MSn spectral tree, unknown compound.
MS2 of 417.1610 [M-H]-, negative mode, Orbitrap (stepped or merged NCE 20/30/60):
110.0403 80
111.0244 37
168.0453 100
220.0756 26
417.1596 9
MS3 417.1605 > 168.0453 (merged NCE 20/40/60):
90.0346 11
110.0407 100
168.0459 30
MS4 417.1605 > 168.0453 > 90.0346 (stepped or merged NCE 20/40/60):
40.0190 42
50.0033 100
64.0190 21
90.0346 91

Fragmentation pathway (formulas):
C25H22FN2O3- -(C14H16FNO2)-> C11H6NO-
formula	C25H23FN2O3
smiles	c12ccccc1c(C(CNC(=O)COc1ccc(F)cc1)c1ccc(OC)cc1)c[nH]2
